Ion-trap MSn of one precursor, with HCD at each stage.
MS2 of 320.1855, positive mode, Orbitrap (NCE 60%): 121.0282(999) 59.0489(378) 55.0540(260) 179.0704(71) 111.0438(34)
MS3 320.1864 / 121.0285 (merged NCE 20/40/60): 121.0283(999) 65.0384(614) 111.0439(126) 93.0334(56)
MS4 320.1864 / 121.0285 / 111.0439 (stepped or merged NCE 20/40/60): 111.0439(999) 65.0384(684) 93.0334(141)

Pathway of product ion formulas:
C18H26NO4+, minus C11H21NO2 gives C7H5O2+
1. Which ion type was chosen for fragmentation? [M+H]+
2. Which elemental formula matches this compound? C18H25NO4
3. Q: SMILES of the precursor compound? COCCOc1ccc(C(=O)N2CCC(OCC3CC3)C2)cc1
